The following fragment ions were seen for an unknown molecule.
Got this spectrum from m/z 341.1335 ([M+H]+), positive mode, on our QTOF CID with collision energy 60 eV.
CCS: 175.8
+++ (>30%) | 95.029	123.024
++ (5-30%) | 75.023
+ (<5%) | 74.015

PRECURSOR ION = C16H22FN2O3S+
FORMULA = C16H21FN2O3S
SMILES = O=C(c1ccc(F)cc1)N1CCC(N2CCS(=O)(=O)CC2)CC1
